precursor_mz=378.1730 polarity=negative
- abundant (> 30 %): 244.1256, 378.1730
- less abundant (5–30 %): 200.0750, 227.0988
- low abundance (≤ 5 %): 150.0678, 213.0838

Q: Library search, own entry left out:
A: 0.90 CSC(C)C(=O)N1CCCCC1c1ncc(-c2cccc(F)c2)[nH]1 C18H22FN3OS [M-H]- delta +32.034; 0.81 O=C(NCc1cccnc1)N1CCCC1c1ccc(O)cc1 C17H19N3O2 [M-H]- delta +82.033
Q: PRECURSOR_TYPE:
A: [M-H]-
Q: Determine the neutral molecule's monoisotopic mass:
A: 379.1808
Q: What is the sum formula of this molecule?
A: C21H22FN5O
Q: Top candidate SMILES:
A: O=C(CCc1cncnc1)N1CCCCC1c1ncc(-c2cccc(F)c2)[nH]1
Q: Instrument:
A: Bruker timsTOF Pro 2
Q: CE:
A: 20/40/60 eV combined
Q: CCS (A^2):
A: 203.5
